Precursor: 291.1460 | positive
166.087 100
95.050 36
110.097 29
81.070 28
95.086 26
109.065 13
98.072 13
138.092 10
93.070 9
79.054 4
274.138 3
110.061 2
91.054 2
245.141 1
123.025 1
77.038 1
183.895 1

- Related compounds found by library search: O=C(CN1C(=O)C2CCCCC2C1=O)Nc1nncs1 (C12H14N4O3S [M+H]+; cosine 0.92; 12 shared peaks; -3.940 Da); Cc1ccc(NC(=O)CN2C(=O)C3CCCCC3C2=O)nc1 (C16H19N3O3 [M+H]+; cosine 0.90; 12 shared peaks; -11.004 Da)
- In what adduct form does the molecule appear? [M+H]+
- Give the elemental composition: C14H18N4O3
- Assign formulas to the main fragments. 166.087 C9H12NO2+; 110.097 C7H12N+; 95.086 C7H11+; 95.050 C6H7O+; 81.070 C6H9+
- Predicted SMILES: Cn1ccc(NC(=O)CN2C(=O)C3CCCCC3C2=O)n1
- Compound: 2-(1,3-dioxo-octahydro-1H-isoindol-2-yl)-N-(1-methyl-1H-pyrazol-3-yl)acetamide
- Instrument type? Bruker timsTOF Pro 2
- Energy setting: 40 eV
- CCS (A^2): 234.6
